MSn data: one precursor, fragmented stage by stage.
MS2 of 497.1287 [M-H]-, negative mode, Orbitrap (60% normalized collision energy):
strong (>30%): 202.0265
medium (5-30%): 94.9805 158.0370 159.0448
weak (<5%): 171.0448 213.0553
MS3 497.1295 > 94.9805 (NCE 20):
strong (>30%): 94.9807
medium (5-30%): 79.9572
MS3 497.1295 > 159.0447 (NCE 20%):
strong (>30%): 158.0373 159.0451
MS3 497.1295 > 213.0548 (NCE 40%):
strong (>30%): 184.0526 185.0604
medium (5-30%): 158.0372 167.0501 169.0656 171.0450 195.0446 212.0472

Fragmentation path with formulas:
C22H25O13- -(C12H18O11)-> C10H7O2-
C22H25O13- -(C9H16O10)-> C13H9O3-
Formula:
C22H26O13
Predicted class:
Organooxygen compounds / Carbohydrates and carbohydrate conjugates
Predicted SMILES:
O=C(O)c1cc(OC2OC(COC3OCC(O)C(O)C3O)C(O)C(O)C2O)c2ccccc2c1O
